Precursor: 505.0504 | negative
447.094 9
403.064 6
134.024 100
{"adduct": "[M+Cl]-", "formula": "C20H12F6N4O3", "fragments": "403.064 C16H9F6N4O2-; 134.024 C7H4NO2-", "groups": "amide; benzene ring; furan; pyrazole; trifluoromethyl", "smiles": "O=C(Nc1cnn(Cc2ccc(C(F)(F)F)cc2C(F)(F)F)c1)c1cc(-c2ccco2)on1", "name": "Ceapin-A7", "instrument": "Orbitrap ID-X", "collision_energy": "NCE 20"}
